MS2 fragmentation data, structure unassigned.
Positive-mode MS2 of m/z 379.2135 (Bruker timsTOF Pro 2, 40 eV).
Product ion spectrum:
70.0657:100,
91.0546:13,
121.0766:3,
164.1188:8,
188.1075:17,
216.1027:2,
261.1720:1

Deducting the [M+H]+ adduct from the precursor gives 379.2135 - 1.0073 = 378.2062 Da.
Formula: C22H26N4O2, +1.7 ppm, RDBE 12 (one of 52 candidates at 10 ppm).
Identify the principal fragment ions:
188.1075 C12H14NO+, loss of C10H13N3O
164.1188 C9H14N3+, loss of C13H13NO2
121.0766 C7H9N2+, loss of C15H18N2O2
91.0546 C7H7+, loss of C15H20N4O2; benzyl/tropylium
70.0657 C4H8N+, loss of C18H19N3O2; pyrrolinium (proline/pyrrolidine immonium)
Identity: 2-phenyl-1-{2-[4-(pyridin-2-yl)piperazine-1-carbonyl]pyrrolidin-1-yl}ethan-1-one, C22H26N4O2, structure O=C(C1CCCN1C(=O)Cc1ccccc1)N1CCN(c2ccccn2)CC1.
